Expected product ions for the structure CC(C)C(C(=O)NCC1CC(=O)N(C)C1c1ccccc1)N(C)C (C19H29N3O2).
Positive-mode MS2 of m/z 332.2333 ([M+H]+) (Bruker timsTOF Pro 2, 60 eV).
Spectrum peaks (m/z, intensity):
70.066 14 C4H8N+
84.081 14 C5H10N+
85.089 41 C5H11N+
100.113 100 C6H14N+
CCS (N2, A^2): 178.2
